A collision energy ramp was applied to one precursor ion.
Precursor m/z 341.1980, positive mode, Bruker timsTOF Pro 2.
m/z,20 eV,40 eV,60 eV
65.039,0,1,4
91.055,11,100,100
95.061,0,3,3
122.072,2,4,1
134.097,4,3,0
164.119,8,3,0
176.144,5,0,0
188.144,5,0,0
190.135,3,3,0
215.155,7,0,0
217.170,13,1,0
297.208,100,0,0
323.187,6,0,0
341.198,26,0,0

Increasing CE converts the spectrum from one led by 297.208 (C18H25N4+) to one led by 91.055 (C7H7+).
Q: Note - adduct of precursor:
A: [M+H]+
Q: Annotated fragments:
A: 297.208 C18H25N4+, 217.170 C14H21N2+, 91.055 C7H7+
Q: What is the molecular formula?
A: C19H24N4O2
Q: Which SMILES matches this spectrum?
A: CCCC1CN(c2ccc(C(=O)O)nn2)CCN1Cc1ccccc1
